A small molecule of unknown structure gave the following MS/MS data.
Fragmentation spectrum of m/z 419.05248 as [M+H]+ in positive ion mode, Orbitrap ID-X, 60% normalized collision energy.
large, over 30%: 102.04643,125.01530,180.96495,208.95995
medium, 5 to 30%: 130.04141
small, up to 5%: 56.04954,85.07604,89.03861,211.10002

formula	C20H20BrClN2O
smiles	O=C(C=Cc1ccc(Br)cc1)N1CCN(Cc2ccc(Cl)cc2)CC1
